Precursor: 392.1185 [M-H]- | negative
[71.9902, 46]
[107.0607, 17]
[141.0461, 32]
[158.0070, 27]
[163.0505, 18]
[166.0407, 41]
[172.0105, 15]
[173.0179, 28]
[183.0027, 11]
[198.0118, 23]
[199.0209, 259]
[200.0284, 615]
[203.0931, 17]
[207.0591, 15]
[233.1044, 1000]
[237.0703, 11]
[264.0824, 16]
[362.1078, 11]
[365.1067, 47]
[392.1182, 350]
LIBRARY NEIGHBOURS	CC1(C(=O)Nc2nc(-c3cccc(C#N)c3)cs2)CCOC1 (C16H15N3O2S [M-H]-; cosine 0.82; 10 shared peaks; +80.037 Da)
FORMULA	C20H19N5O2S
SMILES	CCn1nccc1C1OCCC1C(=O)Nc1nc(-c2ccc(C#N)cc2)cs1
NAME	rac-(2R,3R)-N-[4-(4-cyanophenyl)-1,3-thiazol-2-yl]-2-(1-ethyl-1H-pyrazol-5-yl)oxolane-3-carboxamide
INSTRUMENT	Bruker timsTOF Pro 2
COLLISION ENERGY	40 eV
CCS	209.9
